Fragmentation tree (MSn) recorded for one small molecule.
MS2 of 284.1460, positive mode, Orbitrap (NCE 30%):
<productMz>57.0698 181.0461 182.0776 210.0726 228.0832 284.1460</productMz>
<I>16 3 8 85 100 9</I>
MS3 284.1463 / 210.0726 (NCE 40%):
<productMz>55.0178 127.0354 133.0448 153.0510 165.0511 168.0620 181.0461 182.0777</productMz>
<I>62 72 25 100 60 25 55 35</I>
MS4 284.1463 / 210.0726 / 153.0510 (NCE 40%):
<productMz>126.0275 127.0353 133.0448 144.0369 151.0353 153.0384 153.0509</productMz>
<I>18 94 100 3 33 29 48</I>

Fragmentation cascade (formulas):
C15H20F2NO2+, minus C4H10O gives C11H10F2NO+, minus C2H3NO gives C9H7F2+
{"adduct": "[M+H]+", "formula": "C15H19F2NO2", "smiles": "CC(C)(C)N1CC(C(=O)O)C(c2ccc(F)cc2F)C1"}
